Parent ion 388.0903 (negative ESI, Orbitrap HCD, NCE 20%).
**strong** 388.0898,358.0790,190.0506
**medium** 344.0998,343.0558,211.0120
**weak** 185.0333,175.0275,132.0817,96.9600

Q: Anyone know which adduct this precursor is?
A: [M-H]-
Q: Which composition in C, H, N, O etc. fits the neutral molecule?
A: C19H14F3N3O3
Q: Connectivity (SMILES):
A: C(F)(F)(F)c1cc(N2C(=O)N(C)C(CO)(c3ccccc3)C2=O)ccc1C#N
